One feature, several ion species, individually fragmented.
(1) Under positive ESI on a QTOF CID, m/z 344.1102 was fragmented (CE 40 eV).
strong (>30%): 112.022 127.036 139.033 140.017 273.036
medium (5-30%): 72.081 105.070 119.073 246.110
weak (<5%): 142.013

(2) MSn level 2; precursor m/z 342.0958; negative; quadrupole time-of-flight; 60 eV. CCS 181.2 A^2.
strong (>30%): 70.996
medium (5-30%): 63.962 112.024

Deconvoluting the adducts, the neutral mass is 343.1029 from 344.1102 as [M+H]+; 343.1031 from 342.0958 as [M-H]-.
Assigned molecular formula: C14H21N3O3S2. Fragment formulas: from the [M-H]- precursor, 112.024 C5H6NS-, 70.996 C3H3S-, 63.962 O2S-. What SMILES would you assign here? Cc1nc(C)c(C(=O)NC2CS(=O)(=O)CC2N2CCCC2)s1.
